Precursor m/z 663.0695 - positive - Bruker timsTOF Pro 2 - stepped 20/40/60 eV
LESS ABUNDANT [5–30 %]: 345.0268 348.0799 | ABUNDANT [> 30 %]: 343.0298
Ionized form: [2M+Na]+. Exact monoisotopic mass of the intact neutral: 320.0398. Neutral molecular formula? C12H14ClFN2O3S. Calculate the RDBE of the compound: 6.
